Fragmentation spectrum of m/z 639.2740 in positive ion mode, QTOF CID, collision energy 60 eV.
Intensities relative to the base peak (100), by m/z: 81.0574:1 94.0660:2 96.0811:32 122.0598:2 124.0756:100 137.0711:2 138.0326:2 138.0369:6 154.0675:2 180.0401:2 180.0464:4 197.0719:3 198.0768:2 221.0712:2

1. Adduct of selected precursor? [2M+H]+
2. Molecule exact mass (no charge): 319.1332
3. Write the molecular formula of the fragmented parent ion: C32H37F2N6O6+
4. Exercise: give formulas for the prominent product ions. 124.0756 C7H10NO+, 96.0811 C6H10N+
5. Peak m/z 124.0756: C7H10NO+
6. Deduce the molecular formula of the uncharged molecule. C16H18FN3O3
7. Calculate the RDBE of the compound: 9
8. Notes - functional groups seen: amide, lactam, benzene ring, aryl fluoride
9. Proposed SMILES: CC(=O)Nc1ccc(C(=O)NC2CC(=O)N(C3CC3)C2)cc1F
